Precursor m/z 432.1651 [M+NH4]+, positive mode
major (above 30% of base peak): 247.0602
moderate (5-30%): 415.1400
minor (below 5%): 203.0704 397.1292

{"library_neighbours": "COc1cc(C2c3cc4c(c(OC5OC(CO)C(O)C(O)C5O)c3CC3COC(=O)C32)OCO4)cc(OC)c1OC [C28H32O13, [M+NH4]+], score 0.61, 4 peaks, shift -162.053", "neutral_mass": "414.1315", "formula": "C22H22O8", "precursor_ion": "C22H26NO8+", "fragments": "415.1400 C22H23O8+; 247.0602 C13H11O5+", "neutral_losses": "H3N (ammonia from the adduct) to 415.1400", "groups": "lactone, phenol, methoxy, benzene ring", "smiles": "COc1cc(C2c3cc4c(c(O)c3CC3COC(=O)C32)OCO4)cc(OC)c1OC", "name": "beta-Peltatin", "reported_from": "Podophyllum peltatum, Sinopodophyllum hexandrum, Linum flavum, among others", "instrument": "Orbitrap ID-X", "collision_energy": "NCE 15%"}
